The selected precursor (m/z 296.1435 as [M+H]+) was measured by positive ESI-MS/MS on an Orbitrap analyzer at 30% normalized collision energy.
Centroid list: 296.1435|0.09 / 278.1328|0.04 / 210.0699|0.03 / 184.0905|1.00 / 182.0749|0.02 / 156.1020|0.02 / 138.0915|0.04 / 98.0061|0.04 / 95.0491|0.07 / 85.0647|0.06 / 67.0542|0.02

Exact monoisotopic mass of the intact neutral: 295.1354. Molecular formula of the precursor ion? C14H22N3O2S+. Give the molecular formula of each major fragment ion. 278.1328 C14H20N3OS+, 184.0905 C8H14N3S+, 138.0915 C8H12NO+, 98.0061 C4H4NS+, 95.0491 C6H7O+, 85.0647 C5H9O+. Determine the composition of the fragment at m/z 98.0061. C4H4NS+. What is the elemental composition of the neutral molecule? C14H21N3O2S. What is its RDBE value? 6. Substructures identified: amide; alcohol; tertiary amine; piperazine; thiazole. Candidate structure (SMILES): O=C(N1CCN(Cc2cscn2)CC1)C1(O)CCCC1.
